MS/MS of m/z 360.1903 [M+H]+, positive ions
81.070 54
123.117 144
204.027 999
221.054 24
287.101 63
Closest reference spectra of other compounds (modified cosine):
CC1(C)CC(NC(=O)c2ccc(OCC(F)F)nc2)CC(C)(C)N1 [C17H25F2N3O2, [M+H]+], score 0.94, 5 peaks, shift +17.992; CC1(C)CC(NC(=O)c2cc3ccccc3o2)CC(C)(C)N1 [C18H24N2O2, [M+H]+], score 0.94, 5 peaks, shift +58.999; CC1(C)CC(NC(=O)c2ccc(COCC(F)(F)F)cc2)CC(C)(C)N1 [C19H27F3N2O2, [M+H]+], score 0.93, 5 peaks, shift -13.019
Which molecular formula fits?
C17H24F3N3O2
Exercise: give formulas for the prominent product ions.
287.101 C13H14F3N2O2+, 204.027 C8H5F3NO2+, 123.117 C9H15+
Identify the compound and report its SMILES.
O(CC(F)(F)F)c1ccc(C(=O)NC2CC(C)(C)NC(C)(C)C2)cn1
Which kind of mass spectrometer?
Bruker timsTOF Pro 2
Which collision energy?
40 eV
CCS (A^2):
186.4
